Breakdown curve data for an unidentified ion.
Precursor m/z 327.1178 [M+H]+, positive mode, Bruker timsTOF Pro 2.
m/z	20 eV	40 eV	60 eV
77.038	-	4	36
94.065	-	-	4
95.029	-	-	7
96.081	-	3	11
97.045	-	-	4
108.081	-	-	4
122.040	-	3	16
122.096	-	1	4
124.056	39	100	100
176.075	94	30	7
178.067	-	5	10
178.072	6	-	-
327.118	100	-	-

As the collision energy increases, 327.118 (C15H20FN2O3S+) gives way to 124.056 (C7H7FN+) as the dominant ion.
1. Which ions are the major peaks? 176.075 C7H14NO2S+, 124.056 C7H7FN+, 122.040 C7H5FN+, 96.081 C6H10N+, 77.038 C6H5+
2. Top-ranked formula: C15H19FN2O3S
3. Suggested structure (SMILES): C1CCN(C2CCN(c3ccccc3F)C2=O)CCS1(=O)=O
4. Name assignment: 4-[1-(2-fluorophenyl)-2-oxopyrrolidin-3-yl]-1lambda6,4-thiazepane-1,1-dione
